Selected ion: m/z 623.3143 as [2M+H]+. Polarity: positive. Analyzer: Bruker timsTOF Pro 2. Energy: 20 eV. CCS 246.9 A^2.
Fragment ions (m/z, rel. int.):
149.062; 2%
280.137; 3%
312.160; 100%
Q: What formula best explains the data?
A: C19H21NO3
Q: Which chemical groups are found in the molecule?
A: amide; methoxy; benzene ring
Q: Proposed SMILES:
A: COCc1ccccc1C(=O)N1CCc2cccc(OC)c2C1
Q: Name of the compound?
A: 8-methoxy-2-[2-(methoxymethyl)benzoyl]-1,2,3,4-tetrahydroisoquinoline
